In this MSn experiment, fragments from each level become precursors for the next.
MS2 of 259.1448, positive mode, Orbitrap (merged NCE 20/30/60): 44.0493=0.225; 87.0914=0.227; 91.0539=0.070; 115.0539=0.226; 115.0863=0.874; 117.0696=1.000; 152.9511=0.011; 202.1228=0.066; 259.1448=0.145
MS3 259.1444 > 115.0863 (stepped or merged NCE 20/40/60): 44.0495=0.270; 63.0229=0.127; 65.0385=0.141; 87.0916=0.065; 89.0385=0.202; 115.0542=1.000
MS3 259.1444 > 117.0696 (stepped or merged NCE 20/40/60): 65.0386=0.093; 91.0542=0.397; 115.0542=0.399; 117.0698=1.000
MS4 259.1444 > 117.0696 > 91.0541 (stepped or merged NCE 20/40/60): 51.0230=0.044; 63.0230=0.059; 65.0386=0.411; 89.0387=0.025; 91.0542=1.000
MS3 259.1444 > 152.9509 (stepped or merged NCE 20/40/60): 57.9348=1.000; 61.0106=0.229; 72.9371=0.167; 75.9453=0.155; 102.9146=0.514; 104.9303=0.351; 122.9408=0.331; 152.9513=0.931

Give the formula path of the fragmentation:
C15H19N2O2+ -(C10H8O)-> C5H11N2O+
C15H19N2O2+ -(C6H10N2O2)-> C9H9+ -(C2H2)-> C7H7+
Q: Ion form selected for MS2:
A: [M+H]+
Q: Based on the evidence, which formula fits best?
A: C15H18N2O2
Q: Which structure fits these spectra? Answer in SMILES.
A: O=C1CN(C(=O)C2Cc3ccccc3C2)CCCN1
